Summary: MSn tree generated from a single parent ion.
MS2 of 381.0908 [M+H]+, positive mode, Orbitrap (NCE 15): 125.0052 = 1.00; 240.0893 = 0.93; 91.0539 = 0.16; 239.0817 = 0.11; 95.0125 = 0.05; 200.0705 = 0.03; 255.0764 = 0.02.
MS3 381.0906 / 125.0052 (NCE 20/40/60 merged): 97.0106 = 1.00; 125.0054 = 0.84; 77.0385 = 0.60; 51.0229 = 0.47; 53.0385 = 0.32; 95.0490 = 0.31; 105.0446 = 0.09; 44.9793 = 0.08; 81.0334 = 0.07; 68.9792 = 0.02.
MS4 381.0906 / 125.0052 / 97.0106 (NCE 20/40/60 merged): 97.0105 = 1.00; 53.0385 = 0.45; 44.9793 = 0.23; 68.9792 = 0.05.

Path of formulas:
C20H17N2O4S+, minus C14H12N2O3 gives C6H5OS+, minus CO gives C5H5S+
FORMULA: C20H16N2O4S
SMILES: O=S(=O)(c1ccccc1)c1nc(-c2ccco2)oc1NCc1ccccc1
